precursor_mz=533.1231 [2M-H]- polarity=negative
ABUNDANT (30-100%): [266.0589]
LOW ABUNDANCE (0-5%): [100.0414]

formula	C13H14ClNO3
fragments	266.0589 C13H13ClNO3-
smiles	O=C(CCc1ccccc1Cl)NC1(C(=O)O)CC1
instrument	Bruker timsTOF Pro 2
collision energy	20 eV
ccs	221.5
